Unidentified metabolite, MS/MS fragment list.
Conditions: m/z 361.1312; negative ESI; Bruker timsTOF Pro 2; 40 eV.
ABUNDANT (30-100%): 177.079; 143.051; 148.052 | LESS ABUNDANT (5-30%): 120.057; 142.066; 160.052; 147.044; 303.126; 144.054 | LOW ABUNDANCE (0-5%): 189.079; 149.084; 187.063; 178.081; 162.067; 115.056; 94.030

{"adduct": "[M-H]-", "formula": "C20H18N4O3", "name": "N-{2-[5-(furan-2-yl)-4H-1,2,4-triazol-3-yl]ethyl}-2-(naphthalen-2-yloxy)acetamide", "smiles": "O=C(COc1ccc2ccccc2c1)NCCc1nnc(-c2ccco2)[nH]1"}
